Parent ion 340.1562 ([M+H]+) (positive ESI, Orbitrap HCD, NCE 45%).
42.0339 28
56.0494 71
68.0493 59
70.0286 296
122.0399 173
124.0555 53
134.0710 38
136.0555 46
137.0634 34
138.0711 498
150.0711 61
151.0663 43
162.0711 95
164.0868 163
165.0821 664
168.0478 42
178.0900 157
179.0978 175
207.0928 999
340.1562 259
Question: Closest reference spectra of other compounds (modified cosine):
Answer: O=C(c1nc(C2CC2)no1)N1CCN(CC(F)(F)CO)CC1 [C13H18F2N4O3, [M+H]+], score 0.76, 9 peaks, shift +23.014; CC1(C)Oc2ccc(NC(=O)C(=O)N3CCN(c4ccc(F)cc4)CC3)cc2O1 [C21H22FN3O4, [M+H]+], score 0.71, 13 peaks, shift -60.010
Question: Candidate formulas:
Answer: C18H18FN5O (-1.8 ppm), C13H18F5N5 (+2.0 ppm), C17H25NO4S (-4.4 ppm); 20 CHNOPSFCl formulas within 5 ppm
Question: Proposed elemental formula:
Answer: C18H18FN5O
Question: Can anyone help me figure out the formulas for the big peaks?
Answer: 207.0928 C11H12FN2O+; 179.0978 C10H12FN2+; 178.0900 C10H11FN2+; 165.0821 C9H10FN2+; 164.0868 C10H11FN+; 138.0711 C8H9FN+; 122.0399 C7H5FN+; 70.0286 C3H4NO+
Question: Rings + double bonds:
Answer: 12
Question: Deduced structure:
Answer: Cc1cn2nc(C(=O)N3CCN(c4ccccc4F)CC3)ccc2n1
Question: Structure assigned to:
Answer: 1-(2-fluorophenyl)-4-{2-methylimidazo[1,2-b]pyridazine-6-carbonyl}piperazine
